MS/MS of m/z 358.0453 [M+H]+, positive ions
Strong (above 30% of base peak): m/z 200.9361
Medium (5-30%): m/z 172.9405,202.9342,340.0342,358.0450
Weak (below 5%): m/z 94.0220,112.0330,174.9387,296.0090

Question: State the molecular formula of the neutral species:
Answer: C15H17BrFNO3
Question: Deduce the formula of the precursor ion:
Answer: C15H18BrFNO3+
Question: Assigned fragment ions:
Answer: 340.0342 C15H16BrFNO2+; 200.9361 C7H3BrFO+; 172.9405 C6H3BrF+
Question: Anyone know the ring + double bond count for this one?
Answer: 7
Question: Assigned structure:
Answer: O=C(O)CCC1CCCN(C(=O)c2cc(F)ccc2Br)C1
Question: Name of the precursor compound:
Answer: 3-[1-(2-bromo-5-fluorobenzoyl)piperidin-3-yl]propanoic acid
Question: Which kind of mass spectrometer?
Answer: Bruker timsTOF Pro 2
Question: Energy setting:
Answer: stepped 20/40/60 eV
Question: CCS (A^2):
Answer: 165.4
